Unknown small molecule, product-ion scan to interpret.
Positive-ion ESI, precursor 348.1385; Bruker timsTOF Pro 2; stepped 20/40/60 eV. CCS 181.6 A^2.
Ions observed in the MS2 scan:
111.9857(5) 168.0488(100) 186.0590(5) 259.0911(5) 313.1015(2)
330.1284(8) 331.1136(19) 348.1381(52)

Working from [M+H]+: M = 348.1385 - 1.0073 = 347.1312 Da.
The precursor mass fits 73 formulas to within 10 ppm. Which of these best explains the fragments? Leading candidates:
C10H21N9OS2 +0.5 ppm, 96%
C14H22FN3O4S -0.8 ppm, 95%
C15H26NO4PS -2.3 ppm, 89%
C17H21N3O3S +2.5 ppm, 100%
The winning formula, C17H21N3O3S, shows a +2.5 ppm deviation and RDBE 9.
Which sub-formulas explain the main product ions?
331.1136 C17H19N2O3S+, loss of ammonia (H3N)
330.1284 C17H20N3O2S+, loss of water (H2O)
259.0911 C14H15N2OS+, loss of C3H7NO2
168.0488 C8H10NOS+, loss of C9H12N2O2
111.9857 C4H2NOS+, loss of C13H20N2O2
Product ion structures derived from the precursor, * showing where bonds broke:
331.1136 *C(=O)CCOc1ccc(NC(=O)c2csc(C(C)(C)C)n2)cc1
259.0911 *c1ccc(NC(=O)c2csc(C(C)(C)C)n2)cc1
168.0488 *C(=O)c1csc(C(C)(C)C)n1
111.9857 *C(=O)c1csc(*)n1
Output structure C(C)(C)(C)c1nc(C(=O)Nc2ccc(OCCC(N)=O)cc2)cs1, formula C17H21N3O3S.
